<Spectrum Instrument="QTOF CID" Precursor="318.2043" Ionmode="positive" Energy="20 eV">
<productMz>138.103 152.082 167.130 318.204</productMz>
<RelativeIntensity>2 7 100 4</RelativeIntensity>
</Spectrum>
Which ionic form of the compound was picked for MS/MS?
[M+H]+
State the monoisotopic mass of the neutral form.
317.1964
Deduce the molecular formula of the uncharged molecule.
C15H23N7O
Structure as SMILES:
Cn1cnnc1C1CCCN(C(=O)NCCCn2cccn2)C1
